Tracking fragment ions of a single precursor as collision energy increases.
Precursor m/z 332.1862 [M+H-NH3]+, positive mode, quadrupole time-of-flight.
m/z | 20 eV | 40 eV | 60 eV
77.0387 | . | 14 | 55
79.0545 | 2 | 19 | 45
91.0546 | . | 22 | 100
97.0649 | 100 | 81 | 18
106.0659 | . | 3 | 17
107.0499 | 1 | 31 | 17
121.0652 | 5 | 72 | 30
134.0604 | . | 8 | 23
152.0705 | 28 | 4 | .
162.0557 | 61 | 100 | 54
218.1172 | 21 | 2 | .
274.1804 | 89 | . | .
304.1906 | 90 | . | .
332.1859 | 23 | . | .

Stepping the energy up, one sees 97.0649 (C6H9O+) lose its lead to 91.0546 (C7H7+).
fragments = 304.1906 C18H26NO3+, 274.1804 C17H24NO2+, 218.1172 C13H16NO2+, 162.0557 C9H8NO2+, 152.0705 C8H10NO2+, 134.0604 C8H8NO+, 121.0652 C8H9O+, 107.0499 C7H7O+
formula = C19H28N2O4
smiles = c1ccc(C(C)CC)c(OCC(=O)NCC2(C(N)=O)CCOCC2)c1
